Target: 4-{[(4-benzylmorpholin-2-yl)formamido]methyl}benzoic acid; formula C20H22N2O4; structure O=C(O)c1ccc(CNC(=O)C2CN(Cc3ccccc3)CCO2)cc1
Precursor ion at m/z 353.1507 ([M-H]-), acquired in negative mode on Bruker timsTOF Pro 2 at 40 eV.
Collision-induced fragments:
91.0561(67)|104.0500(39)|118.0662(86)|132.0454(56)|
146.0982(91)|158.0614(44)|160.0761(53)|219.1140(100)
